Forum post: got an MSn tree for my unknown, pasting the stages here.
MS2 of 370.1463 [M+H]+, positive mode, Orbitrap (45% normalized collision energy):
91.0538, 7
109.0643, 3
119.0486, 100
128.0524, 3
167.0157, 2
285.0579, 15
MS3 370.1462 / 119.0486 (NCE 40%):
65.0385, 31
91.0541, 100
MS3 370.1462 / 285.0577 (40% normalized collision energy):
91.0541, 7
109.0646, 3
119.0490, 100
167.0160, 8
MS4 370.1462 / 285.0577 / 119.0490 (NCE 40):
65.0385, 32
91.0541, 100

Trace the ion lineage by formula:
C21H24NO3S+, minus C13H17NO2S gives C8H7O+
C21H24NO3S+, minus C5H11N gives C16H13O3S+, minus C8H6O2S gives C8H7O+
{"formula": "C21H23NO3S", "smiles": "COc1ccc(C(=S)N2CCCCC2)cc1OC(=O)c1cccc(C)c1"}
